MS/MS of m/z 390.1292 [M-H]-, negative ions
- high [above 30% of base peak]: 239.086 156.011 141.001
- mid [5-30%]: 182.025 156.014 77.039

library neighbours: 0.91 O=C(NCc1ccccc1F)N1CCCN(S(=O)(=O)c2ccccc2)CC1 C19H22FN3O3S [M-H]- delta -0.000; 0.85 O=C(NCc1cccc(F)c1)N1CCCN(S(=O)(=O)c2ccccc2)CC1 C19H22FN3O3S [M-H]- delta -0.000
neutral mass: 391.1366
candidate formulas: C19H22FN3O3S (-0.3 ppm), C12H22N7O6P (-1.1 ppm), C13H24F3N3O5S (-6.1 ppm), C14H22FN5O5S (+10.0 ppm); 125 CHNOPSFCl formulas within 10 ppm
formula: C19H22FN3O3S
name: 4-(benzenesulfonyl)-N-[(4-fluorophenyl)methyl]-1,4-diazepane-1-carboxamide
smiles: c1ccc(S(=O)(=O)N2CCCN(C(=O)NCc3ccc(F)cc3)CC2)cc1
instrument: Bruker timsTOF Pro 2
collision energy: 40 eV
ccs: 187.6
